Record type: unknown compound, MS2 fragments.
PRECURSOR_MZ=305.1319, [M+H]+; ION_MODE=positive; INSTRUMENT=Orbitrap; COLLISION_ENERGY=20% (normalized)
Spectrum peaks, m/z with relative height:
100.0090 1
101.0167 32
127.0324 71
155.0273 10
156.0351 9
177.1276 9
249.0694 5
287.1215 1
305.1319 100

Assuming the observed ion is [M+H]+, M is 305.1319 - 1.0073 = 304.1246 Da.
My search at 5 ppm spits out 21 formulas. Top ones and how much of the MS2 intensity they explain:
C16H20N2O2S +0.2 ppm, 100%
C11H21ClN6S +3.1 ppm, 82%
C13H21FN2O3S -3.5 ppm, 96%
The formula C16H20N2O2S best accounts for the observed fragments, at +0.2 ppm and RDBE 8.
Fragment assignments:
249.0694 C12H13N2O2S+, loss of butene (C4H8)
177.1276 C12H17O+, loss of C4H4N2OS
156.0351 C6H8N2OS+, loss of C10H13O
155.0273 C6H7N2OS+, loss of C10H14O
127.0324 C5H7N2S+, loss of C11H14O2
101.0167 C3H5N2S+, loss of C13H16O2
Structural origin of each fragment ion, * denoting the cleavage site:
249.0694 *c1ccc(OC(C)C(=O)Nc2nccs2)cc1
177.1276 *C(C)Oc1ccc(C(C)(C)C)cc1
156.0351 *C(C)C(=O)Nc1nccs1
155.0273 *C(C)C(=O)Nc1nccs1
The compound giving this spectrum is 2-(4-tert-butylphenoxy)-N-(1,3-thiazol-2-yl)propanamide, C16H20N2O2S, SMILES CC(Oc1ccc(C(C)(C)C)cc1)C(=O)Nc1nccs1.
